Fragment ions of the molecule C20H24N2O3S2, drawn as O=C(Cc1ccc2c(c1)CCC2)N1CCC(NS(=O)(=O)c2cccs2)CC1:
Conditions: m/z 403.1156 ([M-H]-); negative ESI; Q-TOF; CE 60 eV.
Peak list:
Tall, over 30%: 82.997 161.969 245.043
Medium, 5 to 30%: 63.963 77.966 97.000 146.957 187.983
Short, up to 5%: 243.032
CCS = 203.9
